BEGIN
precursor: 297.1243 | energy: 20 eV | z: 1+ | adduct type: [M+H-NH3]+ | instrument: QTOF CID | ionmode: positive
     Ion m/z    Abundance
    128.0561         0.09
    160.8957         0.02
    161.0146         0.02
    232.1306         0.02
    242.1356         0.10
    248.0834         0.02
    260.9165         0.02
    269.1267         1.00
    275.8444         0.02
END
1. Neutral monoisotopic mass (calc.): 313.1426
2. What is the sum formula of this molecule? C17H19N3O3
3. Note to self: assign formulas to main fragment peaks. 269.1267 C16H17N2O2+; 128.0561 C5H8N2O2+
4. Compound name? 1-(isoquinoline-1-carbonyl)-2-(methoxymethyl)pyrrolidine-2-carboxamide
5. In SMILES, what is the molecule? c1ccc2ccnc(C(=O)N3CCCC3(COC)C(N)=O)c2c1
